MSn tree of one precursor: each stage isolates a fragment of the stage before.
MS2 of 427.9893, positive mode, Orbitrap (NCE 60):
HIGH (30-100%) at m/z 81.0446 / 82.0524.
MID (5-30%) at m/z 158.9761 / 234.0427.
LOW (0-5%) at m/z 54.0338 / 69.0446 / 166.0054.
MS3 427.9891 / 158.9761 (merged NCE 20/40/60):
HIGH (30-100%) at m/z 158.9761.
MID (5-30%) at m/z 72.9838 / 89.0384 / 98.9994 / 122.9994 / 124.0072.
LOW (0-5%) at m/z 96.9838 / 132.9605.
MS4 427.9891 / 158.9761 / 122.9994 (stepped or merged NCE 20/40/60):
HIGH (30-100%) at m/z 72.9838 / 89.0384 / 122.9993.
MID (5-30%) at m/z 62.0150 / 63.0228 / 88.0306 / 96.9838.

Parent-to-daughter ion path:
C18H14Cl4N3O+, minus C11H9Cl2N3O gives C7H5Cl2+, minus ClH gives C7H4Cl+
Fragmented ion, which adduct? [M+H]+. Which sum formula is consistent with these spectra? C18H13Cl4N3O. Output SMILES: C(ON=C(Cn1ccnc1)c1ccc(Cl)cc1Cl)c1ccc(Cl)cc1Cl. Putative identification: oxiconazole.
